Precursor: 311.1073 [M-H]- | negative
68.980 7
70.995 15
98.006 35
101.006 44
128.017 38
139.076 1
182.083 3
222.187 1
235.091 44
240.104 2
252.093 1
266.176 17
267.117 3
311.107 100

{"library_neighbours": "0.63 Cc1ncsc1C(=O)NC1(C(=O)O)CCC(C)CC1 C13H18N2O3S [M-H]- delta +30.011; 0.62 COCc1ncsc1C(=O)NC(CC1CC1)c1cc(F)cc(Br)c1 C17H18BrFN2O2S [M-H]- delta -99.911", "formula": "C14H20N2O4S", "smiles": "COCc1ncsc1C(=O)NC1(C(=O)O)CCCCCC1", "instrument": "Bruker timsTOF Pro 2", "collision_energy": "20/40/60 eV combined", "ccs": "184.0"}
